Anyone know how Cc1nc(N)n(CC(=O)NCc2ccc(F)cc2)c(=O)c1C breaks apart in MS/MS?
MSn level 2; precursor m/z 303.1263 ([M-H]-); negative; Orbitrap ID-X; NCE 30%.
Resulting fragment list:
Minor: m/z 138.067 [C6H8N3O-]
Intermediate: m/z 152.082 [C7H10N3O-],178.061 [C8H8N3O2-],207.057,285.115 [C15H14FN4O-],303.126 [C15H16FN4O2-]
Dominant: m/z 95.061 [C5H7N2-]
